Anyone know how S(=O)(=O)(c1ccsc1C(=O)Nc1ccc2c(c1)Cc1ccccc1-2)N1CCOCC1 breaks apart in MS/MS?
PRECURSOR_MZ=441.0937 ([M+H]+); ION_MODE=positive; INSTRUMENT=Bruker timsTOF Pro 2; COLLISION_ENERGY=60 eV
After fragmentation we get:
272.0532 999
289.0560 561
290.0623 453
85.0525 374
228.0810 290
174.9522 231
288.0482 155
271.0450 147
